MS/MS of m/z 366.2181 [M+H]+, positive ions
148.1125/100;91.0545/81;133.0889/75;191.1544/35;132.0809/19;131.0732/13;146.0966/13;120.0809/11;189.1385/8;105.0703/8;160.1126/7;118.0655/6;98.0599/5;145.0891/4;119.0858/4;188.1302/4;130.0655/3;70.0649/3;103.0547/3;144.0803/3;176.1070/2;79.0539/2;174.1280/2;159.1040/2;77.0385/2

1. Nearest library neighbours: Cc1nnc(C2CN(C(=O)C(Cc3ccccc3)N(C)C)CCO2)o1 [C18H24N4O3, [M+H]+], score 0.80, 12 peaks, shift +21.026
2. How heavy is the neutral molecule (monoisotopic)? 365.2103
3. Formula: C22H27N3O2
4. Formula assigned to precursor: C22H28N3O2+
5. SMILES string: Cc1cccc(N2CCN(C(=O)CNC(=O)Cc3ccccc3)CC2)c1C
6. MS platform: Bruker timsTOF Pro 2
7. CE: 60 eV
8. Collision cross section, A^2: 187.4
